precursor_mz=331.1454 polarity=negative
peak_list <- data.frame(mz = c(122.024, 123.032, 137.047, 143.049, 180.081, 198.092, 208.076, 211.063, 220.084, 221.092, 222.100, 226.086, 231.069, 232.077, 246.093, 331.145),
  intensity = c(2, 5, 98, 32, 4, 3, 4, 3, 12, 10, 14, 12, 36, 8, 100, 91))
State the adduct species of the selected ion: [M-H]-. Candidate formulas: C14H25F4O2P (-0.5 ppm), C15H25ClF4O (-1.0 ppm), C14H20N8S (-1.5 ppm), C11H18F2N8O2 (+1.8 ppm), C18H21FN2O3 (-2.8 ppm); 25 CHNOPSFCl formulas within 5 ppm. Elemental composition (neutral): C18H21FN2O3. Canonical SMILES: Cc1cc(=O)c(OCc2ccccc2F)cn1CC(=O)NC(C)C. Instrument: Orbitrap ID-X. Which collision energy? NCE 20.
